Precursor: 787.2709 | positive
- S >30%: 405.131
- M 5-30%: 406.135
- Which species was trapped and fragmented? [2M+Na]+
- Formula: C21H17F3N4
- Which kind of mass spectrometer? Bruker timsTOF Pro 2
- Which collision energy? stepped 20/40/60 eV
- Collision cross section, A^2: 266.9
